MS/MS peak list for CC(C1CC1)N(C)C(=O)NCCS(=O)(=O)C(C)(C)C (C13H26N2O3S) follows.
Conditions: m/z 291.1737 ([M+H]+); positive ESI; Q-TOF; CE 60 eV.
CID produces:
dominant, above 30% of base peak	69.070 / 71.073 / 84.081 / 92.017 / 98.097 / 100.111 / 110.027 / 112.112 / 126.030
intermediate, 5-30%	67.054 / 70.065 / 73.040 / 83.023 / 85.076 / 101.071 / 113.072
CCS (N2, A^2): 167.7
